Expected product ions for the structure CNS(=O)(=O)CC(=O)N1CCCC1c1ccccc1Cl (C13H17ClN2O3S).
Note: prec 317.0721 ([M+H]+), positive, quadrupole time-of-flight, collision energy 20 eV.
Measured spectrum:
MAJOR (> 30 %): m/z 286.0305 [C12H13ClNO3S+]
MODERATE (5–30 %): m/z 70.0655 [C4H8N+]	153.0334 [C11H5O+]	165.0469 [C10H10Cl+]	208.0524 [C11H11ClNO+]	222.0688 [C12H13ClNO+]	317.0729 [C13H18ClN2O3S+]
MINOR (≤ 5 %): m/z 82.0653 [C5H8N+]	125.0156 [C7H6Cl+]	130.0778 [C10H10+]	165.0330 [C4H9N2O3S+]	206.0736 [C12H13ClN+]	244.0189 [C10H11ClNO2S+]
